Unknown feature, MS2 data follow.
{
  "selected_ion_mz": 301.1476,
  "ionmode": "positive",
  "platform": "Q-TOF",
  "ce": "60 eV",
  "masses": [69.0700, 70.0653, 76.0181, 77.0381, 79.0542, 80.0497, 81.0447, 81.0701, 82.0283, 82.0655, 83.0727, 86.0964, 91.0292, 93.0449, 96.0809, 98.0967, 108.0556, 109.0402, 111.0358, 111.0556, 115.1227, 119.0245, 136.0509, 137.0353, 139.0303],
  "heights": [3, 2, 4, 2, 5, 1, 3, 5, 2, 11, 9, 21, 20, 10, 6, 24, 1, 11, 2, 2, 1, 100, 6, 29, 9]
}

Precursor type [M+H]+; M(neutral) = 301.1476 - 1.0073 = 300.1403 Da.
Searched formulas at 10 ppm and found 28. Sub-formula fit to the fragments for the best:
C14H22FN2O2P +0.1 ppm, 100%
C13H18F2N4O2 +1.8 ppm, 100%
C8H19ClF2N8 +4.7 ppm, 79%
C16H17FN4O +5.6 ppm, 90%
C13H21FN4OS -5.6 ppm, 90%
Result: C13H18F2N4O2 (+1.8 ppm, RDBE 6). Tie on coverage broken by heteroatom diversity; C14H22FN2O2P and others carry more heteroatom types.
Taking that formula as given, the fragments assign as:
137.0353 C6H5N2O2+, loss of C7H14F2N2
119.0245 C6H3N2O+, loss of C7H16F2N2O
98.0967 C6H12N+, loss of C7H7F2N3O2
91.0292 C5H3N2+, loss of C8H16F2N2O2
86.0964 C5H12N+, loss of C8H7F2N3O2
Structural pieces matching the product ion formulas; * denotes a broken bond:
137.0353 *Oc1ccc(NC(*)=O)cn1
119.0245 *C(=O)Nc1ccc(*)nc1
98.0967 *C1CCNC1(C)C
91.0292 *Nc1ccc(*)nc1
These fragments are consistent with 1-[6-(difluoromethoxy)pyridin-3-yl]-3-(2,2-dimethylpyrrolidin-3-yl)urea, C13H18F2N4O2 (CC1(C)NCCC1NC(=O)Nc1ccc(OC(F)F)nc1).
